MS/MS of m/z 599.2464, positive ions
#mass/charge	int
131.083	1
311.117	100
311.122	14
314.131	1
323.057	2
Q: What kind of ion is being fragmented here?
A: [2M+Na]+
Q: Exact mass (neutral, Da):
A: 288.1274
Q: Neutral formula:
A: C16H17FN2O2
Q: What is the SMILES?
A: O=C(NC(CCCO)c1ccccc1)c1cncc(F)c1
Q: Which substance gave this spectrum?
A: 5-fluoro-N-(4-hydroxy-1-phenylbutyl)pyridine-3-carboxamide
Q: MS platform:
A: Bruker timsTOF Pro 2
Q: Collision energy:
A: 40 eV
Q: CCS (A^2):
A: 243.6
